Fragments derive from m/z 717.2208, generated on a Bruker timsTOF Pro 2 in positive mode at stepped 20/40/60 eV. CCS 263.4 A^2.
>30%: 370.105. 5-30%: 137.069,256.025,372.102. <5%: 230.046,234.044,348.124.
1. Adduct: [2M+Na]+
2. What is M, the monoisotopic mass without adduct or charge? 347.1149
3. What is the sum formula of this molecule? C16H18ClN5O2
4. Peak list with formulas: 256.025 C11H8ClN3NaO+; 137.069 C5H10N2NaO+
5. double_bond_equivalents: 10
6. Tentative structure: C=CCNC(=O)CNC(=O)Nc1nn(-c2ccccc2Cl)cc1C
